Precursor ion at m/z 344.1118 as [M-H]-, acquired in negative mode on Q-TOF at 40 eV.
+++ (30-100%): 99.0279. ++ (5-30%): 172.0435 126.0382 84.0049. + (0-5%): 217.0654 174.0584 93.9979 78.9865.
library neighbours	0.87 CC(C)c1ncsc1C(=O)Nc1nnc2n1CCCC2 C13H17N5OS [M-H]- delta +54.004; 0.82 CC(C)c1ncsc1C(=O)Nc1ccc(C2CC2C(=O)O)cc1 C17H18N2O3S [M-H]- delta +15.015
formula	C14H23N3O3S2
rdbe	5
name	N-[2-(methanesulfonamidomethyl)cyclopentyl]-4-(propan-2-yl)-1,3-thiazole-5-carboxamide
smiles	CC(C)c1ncsc1C(=O)NC1CCCC1CNS(C)(=O)=O
